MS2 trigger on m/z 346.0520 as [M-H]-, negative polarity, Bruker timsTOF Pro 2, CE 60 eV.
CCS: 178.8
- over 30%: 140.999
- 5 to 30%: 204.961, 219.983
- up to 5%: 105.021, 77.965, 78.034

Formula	C14H18ClNO5S
Fragments	219.983 C7H7ClNO3S-
Groups	carboxylic acid, methoxy, sulfonamide, benzene ring, aryl chloride
Smiles	COc1ccc(S(=O)(=O)NCC2(C(=O)O)CCCC2)cc1Cl
